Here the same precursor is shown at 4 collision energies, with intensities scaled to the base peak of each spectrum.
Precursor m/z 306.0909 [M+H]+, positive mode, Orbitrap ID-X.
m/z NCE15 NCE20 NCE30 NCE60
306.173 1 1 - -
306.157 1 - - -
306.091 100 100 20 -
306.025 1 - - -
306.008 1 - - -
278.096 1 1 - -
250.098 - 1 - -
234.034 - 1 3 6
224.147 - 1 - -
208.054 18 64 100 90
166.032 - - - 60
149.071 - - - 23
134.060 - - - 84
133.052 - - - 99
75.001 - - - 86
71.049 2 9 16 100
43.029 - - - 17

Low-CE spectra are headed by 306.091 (C14H16N3O3S+); high-CE spectra are headed by 71.049 (C4H7O+).
{"formula": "C14H15N3O3S", "smiles": "COc1ccc(-c2nnc(NC(=O)C3CCCO3)s2)cc1"}
